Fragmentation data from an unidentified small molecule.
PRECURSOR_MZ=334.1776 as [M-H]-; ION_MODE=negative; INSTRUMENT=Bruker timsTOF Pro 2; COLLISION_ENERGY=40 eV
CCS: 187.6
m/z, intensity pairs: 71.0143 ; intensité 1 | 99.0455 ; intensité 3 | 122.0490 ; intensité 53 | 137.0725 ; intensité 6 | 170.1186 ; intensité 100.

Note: [M-H]- assumed; M = 334.1776 + 1.0073 = 335.1849 Da.
Taking C17H25N3O4 from the 27 candidates at 10 ppm (+1.1 ppm error, RDBE 7).
Which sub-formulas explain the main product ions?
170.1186 C9H16NO2-, loss of C8H8N2O2
137.0725 C7H9N2O-, loss of C10H15NO3
122.0490 C6H6N2O-, loss of C11H18NO3
99.0455 C5H7O2-, loss of C12H17N3O2
Solution: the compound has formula C17H25N3O4 and SMILES COc1ncc(C)cc1NC(=O)NC(C)C1CC(C(=O)O)C1(C)C.
